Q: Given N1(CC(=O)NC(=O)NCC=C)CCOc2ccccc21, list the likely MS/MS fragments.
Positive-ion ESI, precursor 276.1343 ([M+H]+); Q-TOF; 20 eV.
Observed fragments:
135.0695	4	C8H9NO+
141.0661	9	C6H9N2O2+
148.0764	100	C9H10NO+
219.0770	61	C11H11N2O3+
220.0736	3	C10H10N3O3+
